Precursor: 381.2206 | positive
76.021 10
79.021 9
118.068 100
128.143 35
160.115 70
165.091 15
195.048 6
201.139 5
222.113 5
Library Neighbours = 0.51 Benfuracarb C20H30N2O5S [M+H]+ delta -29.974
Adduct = [M+H]+
Formula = C20H32N2O3S
Fragments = 222.113 C12H16NO3+; 165.091 C10H13O2+; 160.115 C8H18NS+; 128.143 C8H18N+; 118.068 C5H12NS+
Class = Organoheterocyclic compounds / Coumarans
Smiles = CCCCN(CCCC)SN(C)C(=O)Oc1cccc2c1OC(C)(C)C2
Name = Carbosulfan
Instrument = Orbitrap ID-X
Collision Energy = NCE 20
